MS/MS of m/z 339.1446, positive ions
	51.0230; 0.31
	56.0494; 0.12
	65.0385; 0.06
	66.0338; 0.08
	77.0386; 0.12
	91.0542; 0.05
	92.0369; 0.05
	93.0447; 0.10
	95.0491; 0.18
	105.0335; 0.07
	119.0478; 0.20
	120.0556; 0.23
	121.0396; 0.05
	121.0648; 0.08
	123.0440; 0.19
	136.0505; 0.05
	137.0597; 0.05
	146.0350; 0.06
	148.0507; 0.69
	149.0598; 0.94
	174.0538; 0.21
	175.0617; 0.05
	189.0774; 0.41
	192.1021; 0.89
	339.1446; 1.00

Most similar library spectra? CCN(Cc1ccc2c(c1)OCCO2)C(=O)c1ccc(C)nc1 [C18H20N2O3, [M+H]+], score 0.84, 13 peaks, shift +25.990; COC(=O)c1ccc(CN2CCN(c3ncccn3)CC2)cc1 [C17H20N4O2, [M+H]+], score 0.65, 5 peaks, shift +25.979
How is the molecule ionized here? [M+H]+
Elemental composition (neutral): C18H18N4O3
What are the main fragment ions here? 192.1021 C11H14NO2+; 189.0774 C9H9N4O+; 149.0598 C9H9O2+; 148.0507 C7H6N3O+; 123.0440 C7H7O2+; 120.0556 C6H6N3+; 119.0478 C6H5N3+; 95.0491 C6H7O+
Structure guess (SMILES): CCN(Cc1ccc2c(c1)OCCO2)C(=O)c1cnc2nc[nH]c2c1
MS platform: Orbitrap ID-X, MSn scans merged into one pseudo-MS2
Collision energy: merged NCE 20/40/45/60
